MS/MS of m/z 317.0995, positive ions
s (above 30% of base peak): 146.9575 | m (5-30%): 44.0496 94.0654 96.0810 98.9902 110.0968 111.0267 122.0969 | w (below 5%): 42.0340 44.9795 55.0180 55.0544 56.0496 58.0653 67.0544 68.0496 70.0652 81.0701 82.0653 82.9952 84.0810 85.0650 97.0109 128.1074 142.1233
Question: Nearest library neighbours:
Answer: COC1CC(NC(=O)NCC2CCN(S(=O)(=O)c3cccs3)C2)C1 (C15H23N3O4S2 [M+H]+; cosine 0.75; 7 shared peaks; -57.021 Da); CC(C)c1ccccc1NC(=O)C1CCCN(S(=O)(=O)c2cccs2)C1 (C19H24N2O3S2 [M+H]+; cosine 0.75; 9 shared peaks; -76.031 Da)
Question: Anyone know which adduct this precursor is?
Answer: [M+H]+
Question: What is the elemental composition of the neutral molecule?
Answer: C13H20N2O3S2
Question: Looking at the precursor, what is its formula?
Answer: C13H21N2O3S2+
Question: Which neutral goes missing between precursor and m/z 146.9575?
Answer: C9H18N2O
Question: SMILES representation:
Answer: COC1CCN(C2CN(S(=O)(=O)c3cccs3)C2)CC1
Question: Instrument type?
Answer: Orbitrap ID-X
Question: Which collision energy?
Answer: 60% (normalized)
